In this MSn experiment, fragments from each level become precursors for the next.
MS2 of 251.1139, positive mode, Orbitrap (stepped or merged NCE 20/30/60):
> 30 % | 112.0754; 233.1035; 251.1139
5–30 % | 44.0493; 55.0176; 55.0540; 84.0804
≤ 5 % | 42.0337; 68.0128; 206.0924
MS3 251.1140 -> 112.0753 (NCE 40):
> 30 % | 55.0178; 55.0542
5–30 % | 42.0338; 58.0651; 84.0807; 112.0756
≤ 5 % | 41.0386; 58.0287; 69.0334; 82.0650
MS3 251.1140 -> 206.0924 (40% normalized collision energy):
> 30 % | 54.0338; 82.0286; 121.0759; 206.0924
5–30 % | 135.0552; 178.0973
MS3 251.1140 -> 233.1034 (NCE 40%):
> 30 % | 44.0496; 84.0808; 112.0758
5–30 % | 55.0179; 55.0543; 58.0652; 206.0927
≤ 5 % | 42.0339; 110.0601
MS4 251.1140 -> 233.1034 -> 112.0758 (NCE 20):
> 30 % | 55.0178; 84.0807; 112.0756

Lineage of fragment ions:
C11H15N4O3+ -(C5H5N3O2)-> C6H10NO+
C11H15N4O3+ -(CH3NO)-> C10H12N3O2+
C11H15N4O3+ -(H2O)-> C11H13N4O2+ -(C5H3N3O)-> C6H10NO+
ADDUCT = [M+H]+
FORMULA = C11H14N4O3
SMILES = c1nc(C(=O)NCC2CCN(C)C2=O)cc(=O)[nH]1
